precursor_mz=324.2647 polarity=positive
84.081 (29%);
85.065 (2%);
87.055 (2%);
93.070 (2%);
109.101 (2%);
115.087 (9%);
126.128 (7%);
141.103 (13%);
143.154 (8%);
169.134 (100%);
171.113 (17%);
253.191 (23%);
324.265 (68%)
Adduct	[M+H]+
Candidate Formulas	C18H33N3O2 (+0.5 ppm), C15H34FN3O3 (-3.1 ppm), C13H34ClN7 (+3.1 ppm); 7 CHNOPSFCl formulas within 10 ppm
Formula	C18H33N3O2
Precursor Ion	C18H34N3O2+
Smiles	CC(CCN1CCCC1)NC(=O)NC1CCOC2(CCCC2)C1
Instrument	Bruker timsTOF Pro 2
Collision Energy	stepped 20/40/60 eV
Ccs	187.0
